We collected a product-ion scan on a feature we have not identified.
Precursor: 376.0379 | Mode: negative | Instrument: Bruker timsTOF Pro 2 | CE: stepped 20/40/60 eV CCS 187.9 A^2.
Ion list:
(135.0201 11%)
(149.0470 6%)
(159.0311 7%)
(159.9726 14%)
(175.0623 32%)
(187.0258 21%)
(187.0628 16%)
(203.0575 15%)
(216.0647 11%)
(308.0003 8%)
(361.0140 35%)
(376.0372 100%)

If [M-H]- is correct, the neutral compound is 376.0379 + 1.0073 = 377.0452 Da.
Taking C16H13Cl2N5O2 from the 168 candidates at 10 ppm (+1.4 ppm error, RDBE 12).
Key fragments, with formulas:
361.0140 C15H9Cl2N5O2-, loss of a methyl radical (CH3)
203.0575 C9H7N4O2-, loss of C7H5Cl2N
187.0628 C9H7N4O-, loss of C7H5Cl2NO
187.0258 C8H3N4O2-, loss of C8H9Cl2N
175.0623 C8H7N4O-, loss of C8H5Cl2NO
159.9726 C6H4Cl2N-, loss of C10H8N4O2
159.0311 C7H3N4O-, loss of C9H9Cl2NO
149.0470 C6H5N4O-, loss of C10H7Cl2NO
Rough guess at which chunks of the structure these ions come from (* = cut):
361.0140 *c1noc2ncnc(NC3CCN(c4ccc(Cl)c(Cl)c4)C3=O)c12
203.0575 *CC(Nc1ncnc2onc(C)c12)C(*)=O
187.0628 *CCC(*)Nc1ncnc2onc(C)c12
187.0258 *C(=O)C(*)Nc1ncnc2onc(C)c12
Our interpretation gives 1-(3,4-dichlorophenyl)-3-({3-methyl-[1,2]oxazolo[5,4-d]pyrimidin-4-yl}amino)pyrrolidin-2-one (C16H13Cl2N5O2): O=C1C(Nc2ncnc3onc(C)c23)CCN1c1ccc(Cl)c(Cl)c1
